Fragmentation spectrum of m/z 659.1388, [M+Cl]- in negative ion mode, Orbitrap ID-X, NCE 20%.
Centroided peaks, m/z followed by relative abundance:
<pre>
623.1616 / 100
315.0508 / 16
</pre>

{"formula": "C28H32O16", "precursor_ion": "C28H32ClO16-", "np_class": "Shikimates and Phenylpropanoids / Flavonoids / Flavonols", "smiles": "COc1cc(-c2oc3cc(O)cc(O)c3c(=O)c2OC2OC(COC3OC(C)C(O)C(O)C3O)C(O)C(O)C2O)ccc1O"}
